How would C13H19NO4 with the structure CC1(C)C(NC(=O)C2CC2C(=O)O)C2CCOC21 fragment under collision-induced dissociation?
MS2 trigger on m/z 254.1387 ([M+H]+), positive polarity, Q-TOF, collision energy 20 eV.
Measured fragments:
69.071|3 "C5H9+"
83.049|4 "C5H7O+"
97.065|6 "C6H9O+"
107.086|7 "C8H11+"
112.040|6 "C5H6NO2+"
125.097|100 "C8H13O+"
236.129|6 "C13H18NO3+"
254.139|23 "C13H20NO4+"
